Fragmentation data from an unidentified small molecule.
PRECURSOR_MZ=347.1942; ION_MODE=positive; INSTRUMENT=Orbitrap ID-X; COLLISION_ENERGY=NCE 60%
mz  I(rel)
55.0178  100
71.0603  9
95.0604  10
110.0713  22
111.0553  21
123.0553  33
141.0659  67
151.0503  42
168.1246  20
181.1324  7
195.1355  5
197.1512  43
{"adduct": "[M+H]+", "formula": "C15H22N8O2", "smiles": "Cc1cc(=O)n(CC(=O)NCc2nc(N(C)C)nc(N(C)C)n2)cn1"}
